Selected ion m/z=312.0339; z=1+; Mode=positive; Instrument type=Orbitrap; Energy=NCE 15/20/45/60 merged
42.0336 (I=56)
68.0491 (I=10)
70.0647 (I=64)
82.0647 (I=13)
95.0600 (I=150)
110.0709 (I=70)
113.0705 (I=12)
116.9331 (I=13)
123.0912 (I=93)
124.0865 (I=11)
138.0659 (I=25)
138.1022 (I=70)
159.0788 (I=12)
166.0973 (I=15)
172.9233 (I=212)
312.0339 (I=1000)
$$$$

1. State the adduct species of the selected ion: [M+H]+
2. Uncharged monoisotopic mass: 311.0269
3. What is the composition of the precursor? C12H15BrN3O2+
4. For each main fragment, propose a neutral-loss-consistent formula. 172.9233 C5H2BrO2+; 138.1022 C7H12N3+; 123.0912 C7H11N2+; 110.0709 C5H8N3+; 95.0600 C5H7N2+
5. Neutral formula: C12H14BrN3O2
6. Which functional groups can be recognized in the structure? amide; furan; pyrazole; aryl bromide
7. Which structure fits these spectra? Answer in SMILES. CCn1nc(C)c(NC(=O)c2ccc(Br)o2)c1C
8. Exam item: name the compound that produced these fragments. 5-bromo-N-(1-ethyl-3,5-dimethyl-1H-pyrazol-4-yl)-2-furamide
